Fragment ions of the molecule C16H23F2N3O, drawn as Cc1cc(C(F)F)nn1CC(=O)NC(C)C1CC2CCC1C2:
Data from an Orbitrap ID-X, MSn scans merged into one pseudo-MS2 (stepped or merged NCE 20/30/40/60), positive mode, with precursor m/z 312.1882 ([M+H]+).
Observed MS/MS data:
       m/z  INTENSITY        Ion
   81.0696        999      C6H9+
  190.0785        544 C7H10F2N3O+
  145.0570        541  C6H7F2N2+
  123.1166        466     C9H15+
  312.1878        370 C16H24F2N3O+
   67.0540        362      C5H7+
  216.1496        138  C13H18N3+
   79.0540         90      C6H7+
   95.0602         57    C5H7N2+
   71.0290         47
   41.0386         35      C3H5+
   53.0385         35      C4H5+
